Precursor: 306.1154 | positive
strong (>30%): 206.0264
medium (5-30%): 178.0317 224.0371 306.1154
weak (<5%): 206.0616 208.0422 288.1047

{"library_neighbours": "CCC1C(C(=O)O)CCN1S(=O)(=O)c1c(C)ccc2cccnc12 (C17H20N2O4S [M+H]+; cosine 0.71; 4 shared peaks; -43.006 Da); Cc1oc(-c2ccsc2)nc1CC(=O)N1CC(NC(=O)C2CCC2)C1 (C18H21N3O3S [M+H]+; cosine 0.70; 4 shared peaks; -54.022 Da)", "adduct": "[M+H]+", "formula": "C16H19NO3S", "fragments": "224.0371 C10H10NO3S+; 206.0264 C10H8NO2S+; 178.0317 C9H8NOS+", "smiles": "Cn1c(=O)c([S+]([O-])C2CCCCC2)c(O)c2ccccc21", "instrument": "Orbitrap ID-X", "collision_energy": "20% (normalized)"}
